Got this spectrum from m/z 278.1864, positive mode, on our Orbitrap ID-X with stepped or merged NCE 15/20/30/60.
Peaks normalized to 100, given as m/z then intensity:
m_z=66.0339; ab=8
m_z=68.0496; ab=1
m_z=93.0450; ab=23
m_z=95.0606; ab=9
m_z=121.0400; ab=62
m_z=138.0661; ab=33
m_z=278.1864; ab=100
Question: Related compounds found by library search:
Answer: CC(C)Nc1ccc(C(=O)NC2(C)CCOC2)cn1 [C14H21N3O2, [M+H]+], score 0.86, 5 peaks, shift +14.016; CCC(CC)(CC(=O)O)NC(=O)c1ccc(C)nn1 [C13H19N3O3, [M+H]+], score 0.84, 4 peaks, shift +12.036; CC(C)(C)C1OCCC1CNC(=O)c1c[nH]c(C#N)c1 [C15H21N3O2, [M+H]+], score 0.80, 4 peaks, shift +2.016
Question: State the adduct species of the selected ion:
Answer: [M+H]+
Question: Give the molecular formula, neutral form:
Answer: C15H23N3O2
Question: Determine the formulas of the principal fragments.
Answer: 138.0661 C6H8N3O+, 121.0400 C6H5N2O+, 95.0606 C5H7N2+, 93.0450 C5H5N2+, 66.0339 C4H4N+
Question: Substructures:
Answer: amide; alcohol; long alkyl chain
Question: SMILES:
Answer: Cc1nnccc1C(=O)NC1(CO)CCCCCCC1
